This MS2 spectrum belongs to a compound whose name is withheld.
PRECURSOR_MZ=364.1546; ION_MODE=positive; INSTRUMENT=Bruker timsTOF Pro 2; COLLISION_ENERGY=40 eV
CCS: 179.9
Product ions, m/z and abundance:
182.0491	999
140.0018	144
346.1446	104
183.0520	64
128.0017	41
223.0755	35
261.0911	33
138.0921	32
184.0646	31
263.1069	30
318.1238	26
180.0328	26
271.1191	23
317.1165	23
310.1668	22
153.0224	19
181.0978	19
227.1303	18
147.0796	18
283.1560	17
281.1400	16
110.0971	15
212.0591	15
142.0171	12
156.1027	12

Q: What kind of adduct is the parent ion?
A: [M+H]+
Q: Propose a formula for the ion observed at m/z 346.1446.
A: C17H21ClN5O+
Q: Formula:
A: C17H22ClN5O2
Q: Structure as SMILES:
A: O=C(NCC1CC(=O)N(C2CC2)C1)c1nc(N2CCCC2)ncc1Cl
